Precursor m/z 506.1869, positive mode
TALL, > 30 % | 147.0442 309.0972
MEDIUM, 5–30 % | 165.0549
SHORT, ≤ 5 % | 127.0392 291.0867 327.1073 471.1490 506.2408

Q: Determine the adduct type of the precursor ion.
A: [M+NH4]+
Q: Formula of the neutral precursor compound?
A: C21H28O13
Q: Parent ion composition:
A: C21H32NO13+
Q: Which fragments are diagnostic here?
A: 147.0442 = coumaroyl acylium
Q: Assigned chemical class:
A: Cinnamic acids and derivatives / Hydroxycinnamic acids and derivatives
Q: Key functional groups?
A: ester; phenol; alcohol; glycoside; benzene ring
Q: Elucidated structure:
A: O=C(C=Cc1ccc(O)cc1)OCC1OC(O)C(OC2OC(CO)C(O)C(O)C2O)C(O)C1O
Q: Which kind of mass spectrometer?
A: Orbitrap ID-X
Q: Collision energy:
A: 15% (normalized)
